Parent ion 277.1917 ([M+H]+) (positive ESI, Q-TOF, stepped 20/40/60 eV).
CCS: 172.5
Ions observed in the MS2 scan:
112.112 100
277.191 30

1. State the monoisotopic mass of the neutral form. 276.1838
2. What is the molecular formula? C16H24N2O2
3. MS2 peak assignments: 112.112 C7H14N+
4. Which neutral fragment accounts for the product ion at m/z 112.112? C9H11NO2
5. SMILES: c1(NC(=O)CN2CCCCCC2)ccc(OCC)cc1
